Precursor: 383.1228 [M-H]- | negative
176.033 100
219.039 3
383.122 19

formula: C18H19F3N2O4
fragments: 176.033 C7H5F3NO-
smiles: COc1ccc(CCNC(=O)Nc2ccc(OC(F)(F)F)cc2)cc1OC
name: 3-[2-(3,4-dimethoxyphenyl)ethyl]-1-[4-(trifluoromethoxy)phenyl]urea
instrument: Bruker timsTOF Pro 2
collision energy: 20 eV
ccs: 187.3
